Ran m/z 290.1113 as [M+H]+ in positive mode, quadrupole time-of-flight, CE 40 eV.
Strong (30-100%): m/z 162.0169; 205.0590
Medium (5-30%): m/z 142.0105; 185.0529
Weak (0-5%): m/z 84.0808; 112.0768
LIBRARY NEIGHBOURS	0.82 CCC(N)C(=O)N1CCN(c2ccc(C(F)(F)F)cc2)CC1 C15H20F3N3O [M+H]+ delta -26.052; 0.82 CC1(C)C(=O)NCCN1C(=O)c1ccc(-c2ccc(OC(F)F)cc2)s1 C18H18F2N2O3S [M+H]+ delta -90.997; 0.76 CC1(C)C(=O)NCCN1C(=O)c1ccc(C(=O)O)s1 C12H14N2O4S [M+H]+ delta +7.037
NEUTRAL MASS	289.1038
CANDIDATE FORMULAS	C12H14F3N3O2 (+0.7 ppm), C10H19N5OS2 (+3.2 ppm), C7H15ClF3N7 (+3.7 ppm), C9H16ClN7O2 (-4.8 ppm), C11H20N3O2PS (+9.1 ppm); 28 CHNOPSFCl formulas within 10 ppm
FORMULA	C12H14F3N3O2
PRECURSOR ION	C12H15F3N3O2+
GROUPS	amide; lactam; piperazine; trifluoromethyl
SMILES	C1(C)(C)C(=O)NCCN1C(=O)c1c[nH]c(C(F)(F)F)c1
